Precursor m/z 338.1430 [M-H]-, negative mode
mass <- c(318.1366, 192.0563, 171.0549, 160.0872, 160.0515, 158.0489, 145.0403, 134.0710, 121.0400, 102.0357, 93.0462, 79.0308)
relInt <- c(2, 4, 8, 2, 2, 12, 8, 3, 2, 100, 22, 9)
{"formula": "C18H18FN5O", "fragments": "171.0549 C10H7N2O-, 145.0403 C8H5N2O-, 134.0710 C7H8N3-, 93.0462 C5H5N2-", "groups": "amide, tertiary amine, nitrile, benzene ring, pyrrolidine, pyrimidine", "smiles": "N#Cc1cccc(C(=O)NCC2CC(F)CN2Cc2cncnc2)c1", "name": "3-cyano-N-{[(2S,4S)-4-fluoro-1-[(pyrimidin-5-yl)methyl]pyrrolidin-2-yl]methyl}benzamide", "instrument": "Bruker timsTOF Pro 2", "collision_energy": "40 eV", "ccs": "183.4"}
